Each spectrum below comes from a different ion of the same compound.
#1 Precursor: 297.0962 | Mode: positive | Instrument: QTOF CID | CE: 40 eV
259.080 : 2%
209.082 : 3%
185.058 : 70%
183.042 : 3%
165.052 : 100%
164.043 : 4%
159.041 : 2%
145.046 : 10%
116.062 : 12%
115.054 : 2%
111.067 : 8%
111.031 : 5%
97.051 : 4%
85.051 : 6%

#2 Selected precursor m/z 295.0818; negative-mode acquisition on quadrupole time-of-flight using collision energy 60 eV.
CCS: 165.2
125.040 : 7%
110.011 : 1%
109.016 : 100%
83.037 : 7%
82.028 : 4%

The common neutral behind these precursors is 296.0889 from 297.0962 as [M+H]+, 296.0891 from 295.0818 as [M-H]-.
What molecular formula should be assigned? C13H11F3N4O
What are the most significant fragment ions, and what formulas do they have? from the [M+H]+ precursor, 185.058 C10H8F3+, 165.052 C10H7F2+, 111.067 C4H7N4+, 111.031 C3H3N4O+, 85.051 C2H5N4+
SMILES: O=C(Nc1nnc[nH]1)C1(c2cccc(C(F)(F)F)c2)CC1
